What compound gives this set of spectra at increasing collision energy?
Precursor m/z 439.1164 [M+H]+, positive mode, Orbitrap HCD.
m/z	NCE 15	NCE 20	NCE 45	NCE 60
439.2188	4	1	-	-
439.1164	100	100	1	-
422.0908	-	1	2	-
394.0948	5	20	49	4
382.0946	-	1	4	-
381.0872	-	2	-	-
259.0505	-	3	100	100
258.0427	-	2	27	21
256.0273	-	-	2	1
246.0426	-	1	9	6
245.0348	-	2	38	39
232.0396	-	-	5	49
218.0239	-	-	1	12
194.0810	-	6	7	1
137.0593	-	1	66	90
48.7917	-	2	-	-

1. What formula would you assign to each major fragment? 394.0948 C21H17ClN3O3+; 258.0427 C13H9ClN3O+
2. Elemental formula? C22H19ClN4O4
3. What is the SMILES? COc1cc(CNc2ccc(Cl)c(-c3nc4ncccc4o3)c2)ccc1OCC(N)=O
